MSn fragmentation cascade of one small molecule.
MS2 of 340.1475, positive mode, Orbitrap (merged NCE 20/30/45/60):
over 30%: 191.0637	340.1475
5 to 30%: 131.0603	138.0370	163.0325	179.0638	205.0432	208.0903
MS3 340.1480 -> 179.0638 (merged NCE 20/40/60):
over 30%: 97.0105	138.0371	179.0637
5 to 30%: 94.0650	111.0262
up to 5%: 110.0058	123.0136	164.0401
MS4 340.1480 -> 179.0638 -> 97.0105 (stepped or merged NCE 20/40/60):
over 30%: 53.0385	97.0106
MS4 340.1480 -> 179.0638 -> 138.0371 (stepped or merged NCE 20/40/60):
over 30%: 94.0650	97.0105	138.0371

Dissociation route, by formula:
C19H22N3OS+ -(C10H11NO)-> C9H11N2S+ -(C2H3N)-> C7H8NS+
1. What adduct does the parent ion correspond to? [M+H]+
2. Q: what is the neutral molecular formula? C19H21N3OS
3. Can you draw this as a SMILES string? Cn1cc(-c2cccs2)nc1CCNC(=O)CCc1ccccc1
